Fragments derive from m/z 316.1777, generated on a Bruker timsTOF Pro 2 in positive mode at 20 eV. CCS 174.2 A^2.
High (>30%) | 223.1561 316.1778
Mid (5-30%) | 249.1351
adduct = [M+H]+
neutral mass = 315.1695
candidate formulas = C16H21N5O2 (+2.9 ppm), C8H26ClN9S (-5.1 ppm), C11H22ClN9 (+5.6 ppm); 24 CHNOPSFCl formulas within 10 ppm
formula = C16H21N5O2
precursor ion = C16H22N5O2+
smiles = CCOc1cc(C)nc(N2CCN(C(=O)c3ccc[nH]3)CC2)n1
